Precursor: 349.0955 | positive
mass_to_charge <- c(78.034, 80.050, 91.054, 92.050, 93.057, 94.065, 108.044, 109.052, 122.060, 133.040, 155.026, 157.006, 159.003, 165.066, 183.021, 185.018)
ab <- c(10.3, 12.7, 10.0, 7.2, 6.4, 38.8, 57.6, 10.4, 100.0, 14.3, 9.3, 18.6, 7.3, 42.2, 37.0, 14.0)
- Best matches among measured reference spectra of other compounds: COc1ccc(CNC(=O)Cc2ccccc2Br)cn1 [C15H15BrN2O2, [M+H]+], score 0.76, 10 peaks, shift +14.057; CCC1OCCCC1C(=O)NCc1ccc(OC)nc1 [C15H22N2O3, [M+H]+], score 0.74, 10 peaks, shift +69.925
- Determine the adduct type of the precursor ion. [M+H]+
- What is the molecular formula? C17H17ClN2O4
- Product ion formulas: 165.066 C8H9N2O2+, 122.060 C7H8NO+, 108.044 C6H6NO+
- Predicted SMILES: COc1ccc(CNC(=O)Cc2cc(Cl)c3c(c2)OCCO3)cn1
- Instrument: Bruker timsTOF Pro 2
- Which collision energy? 60 eV
- Collision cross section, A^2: 176.2
